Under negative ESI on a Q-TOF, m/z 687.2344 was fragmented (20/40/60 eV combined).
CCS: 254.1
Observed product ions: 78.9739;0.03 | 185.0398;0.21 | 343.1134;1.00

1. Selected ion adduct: [2M-H]-
2. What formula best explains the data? C18H20N2O3S
3. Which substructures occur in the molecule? amide; sulfonamide; benzene ring
4. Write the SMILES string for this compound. NS(=O)(=O)Cc1cccc(NC(=O)CC2CCc3ccccc32)c1
